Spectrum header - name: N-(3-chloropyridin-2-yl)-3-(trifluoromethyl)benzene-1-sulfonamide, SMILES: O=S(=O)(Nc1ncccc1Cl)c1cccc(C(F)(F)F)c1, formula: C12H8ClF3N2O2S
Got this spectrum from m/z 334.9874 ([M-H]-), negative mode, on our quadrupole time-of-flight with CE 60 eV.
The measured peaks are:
74.004 18.7 C5N-; 91.031 45.1 C5H3N2-; 120.025 10.5; 124.991 10.8 C5H2ClN2-; 127.007 26.0 C5H4ClN2-; 160.038 100.0; 161.023 16.8; 195.036 8.6
